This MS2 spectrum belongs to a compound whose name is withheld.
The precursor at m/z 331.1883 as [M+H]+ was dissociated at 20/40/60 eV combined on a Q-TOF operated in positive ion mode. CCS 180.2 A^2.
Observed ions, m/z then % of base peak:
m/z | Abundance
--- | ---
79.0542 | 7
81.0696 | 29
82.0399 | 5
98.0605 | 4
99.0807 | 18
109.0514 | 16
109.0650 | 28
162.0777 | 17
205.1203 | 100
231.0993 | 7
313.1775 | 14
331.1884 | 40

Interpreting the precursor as [M+H]+ gives M = 331.1883 - 1.0073, i.e. 330.1810 Da.
Note: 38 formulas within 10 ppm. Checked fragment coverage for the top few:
C18H25F3O2 +1.1 ppm, 83%
C16H22N6O2 +1.8 ppm, 100%
C14H27N4O3P -3.2 ppm, 90%
C11H20F2N10 -9.2 ppm, 71%
C14H21F3N6 +9.2 ppm, 71%
Most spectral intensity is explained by C16H22N6O2; it sits at +1.8 ppm with RDBE 9.
Peak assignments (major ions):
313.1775 C16H21N6O+, loss of water (H2O)
205.1203 C9H13N6+, loss of C7H10O2
162.0777 C7H8N5+, loss of C9H15NO2
109.0650 C7H9O+, loss of C9H14N6O
99.0807 C6H11O+, loss of C10H12N6O
81.0696 C6H9+, loss of C10H14N6O2
79.0542 C6H7+, loss of C10H16N6O2
Bond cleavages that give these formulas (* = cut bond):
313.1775 *C1(C(=O)N2CCN(c3cncc4ncnn34)CC2)CCCCC1
205.1203 *N1CCN(c2cncc3ncnn23)CC1
109.0650 *C(=O)C1(*)CCCCC1
99.0807 *C1(O)CCCCC1
Here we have 1-(4-{[1,2,4]triazolo[1,5-a]pyrazin-5-yl}piperazine-1-carbonyl)cyclohexan-1-ol, C16H22N6O2, whose SMILES is c1ncc2ncnn2c1N1CCN(C(=O)C2(O)CCCCC2)CC1.
